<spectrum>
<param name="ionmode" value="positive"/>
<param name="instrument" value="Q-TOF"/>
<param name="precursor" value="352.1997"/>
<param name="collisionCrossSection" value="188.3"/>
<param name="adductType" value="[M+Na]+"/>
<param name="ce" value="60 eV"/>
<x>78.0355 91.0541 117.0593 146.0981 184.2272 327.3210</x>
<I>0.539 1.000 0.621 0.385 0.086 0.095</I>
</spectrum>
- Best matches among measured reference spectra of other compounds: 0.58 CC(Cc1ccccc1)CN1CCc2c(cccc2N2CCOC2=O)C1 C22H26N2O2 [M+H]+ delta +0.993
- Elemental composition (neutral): C19H27N3O2
- What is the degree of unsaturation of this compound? 8
- Functional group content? amide, urea, benzene ring
- Structure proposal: CC(=O)Nc1cccc(CNC(=O)NC(C)C2CC3CCC2C3)c1
